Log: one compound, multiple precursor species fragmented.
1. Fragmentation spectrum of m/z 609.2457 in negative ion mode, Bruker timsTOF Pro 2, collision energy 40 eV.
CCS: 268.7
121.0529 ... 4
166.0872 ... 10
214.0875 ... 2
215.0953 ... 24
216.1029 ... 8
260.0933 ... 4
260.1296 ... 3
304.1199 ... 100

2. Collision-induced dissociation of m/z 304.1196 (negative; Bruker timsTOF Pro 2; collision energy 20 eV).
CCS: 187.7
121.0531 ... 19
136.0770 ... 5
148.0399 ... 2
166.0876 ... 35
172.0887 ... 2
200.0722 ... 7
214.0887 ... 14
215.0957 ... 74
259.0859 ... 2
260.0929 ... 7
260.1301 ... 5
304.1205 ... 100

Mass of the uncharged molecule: 305.1265 from 609.2457 as [2M-H]-, 305.1269 from 304.1196 as [M-H]-.
formula: C16H19NO5
fragments: from the [2M-H]- precursor, 304.1199 C16H18NO5-, 260.0933 C14H14NO4-, 216.1029 C13H14NO2-, 215.0953 C13H13NO2-, 166.0872 C9H12NO2-
smiles: Cc1cc(NC(=O)C23CC(C(=O)O)(C2)C3)ccc1OCCO
name: 3-{[4-(2-hydroxyethoxy)-3-methylphenyl]carbamoyl}bicyclo[1.1.1]pentane-1-carboxylic acid
